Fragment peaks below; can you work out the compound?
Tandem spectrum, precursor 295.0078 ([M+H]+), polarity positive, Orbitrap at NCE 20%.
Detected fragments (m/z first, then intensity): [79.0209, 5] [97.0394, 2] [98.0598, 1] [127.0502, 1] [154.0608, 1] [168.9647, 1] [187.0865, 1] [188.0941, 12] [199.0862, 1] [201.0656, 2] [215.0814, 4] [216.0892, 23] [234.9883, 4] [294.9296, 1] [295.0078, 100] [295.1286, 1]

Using [M+H]+, the arithmetic 295.0078 - 1.0073 gives 294.0005 Da for M.
Allowing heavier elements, C12H11BrN2O2 fits at +0.5 ppm (RDBE 8).
My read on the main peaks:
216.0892 C12H12N2O2+, loss of a bromine radical (Br)
215.0814 C12H11N2O2+, loss of hydrogen bromide (BrH)
188.0941 C11H12N2O+, loss of CBrO
These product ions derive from Cc1cc(Oc2nccn(C)c2=O)ccc1Br, molecular formula C12H11BrN2O2.
